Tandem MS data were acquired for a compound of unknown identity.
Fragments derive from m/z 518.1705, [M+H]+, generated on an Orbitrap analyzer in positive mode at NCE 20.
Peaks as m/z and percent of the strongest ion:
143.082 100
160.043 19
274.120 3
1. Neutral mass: 517.1631
2. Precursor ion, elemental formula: C23H28N5O7S+
3. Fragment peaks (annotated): 160.043 C6H10NO2S+; 143.082 C6H11N2O2+
4. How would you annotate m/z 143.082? C6H11N2O2+
5. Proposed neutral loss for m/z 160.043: C17H18N4O5
6. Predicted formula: C23H27N5O7S
7. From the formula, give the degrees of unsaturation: 13
8. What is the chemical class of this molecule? Amino acids, peptides, and analogues
9. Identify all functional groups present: carboxylic acid, amide, lactam, imide, urea, thioether, benzene ring
10. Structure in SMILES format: CCN1CCN(C(=O)NC(C(=O)NC2C(=O)N3C2SC(C)(C)C3C(=O)O)c2ccccc2)C(=O)C1=O
11. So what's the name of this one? piperacillin
